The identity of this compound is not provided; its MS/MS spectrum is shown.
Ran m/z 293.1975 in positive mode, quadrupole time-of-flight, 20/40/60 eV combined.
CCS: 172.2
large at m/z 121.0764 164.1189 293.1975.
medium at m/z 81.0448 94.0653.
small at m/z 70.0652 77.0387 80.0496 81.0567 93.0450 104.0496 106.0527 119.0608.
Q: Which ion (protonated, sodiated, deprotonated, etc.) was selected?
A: [M+H]+
Q: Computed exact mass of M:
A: 292.1899
Q: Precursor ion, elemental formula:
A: C15H25N4O2+
Q: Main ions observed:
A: 164.1189 C9H14N3+; 121.0764 C7H9N2+; 94.0653 C6H8N+; 81.0448 C4H5N2+; 70.0652 C4H8N+
Q: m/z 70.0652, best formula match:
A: C4H8N+
Q: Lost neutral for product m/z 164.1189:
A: C6H11NO2
Q: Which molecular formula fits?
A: C15H24N4O2
Q: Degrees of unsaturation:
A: 6
Q: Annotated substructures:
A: amide, tertiary amine, piperidine, morpholine, pyrazole
Q: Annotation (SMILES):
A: O=C(CCN1CCC(c2ccn[nH]2)CC1)N1CCOCC1
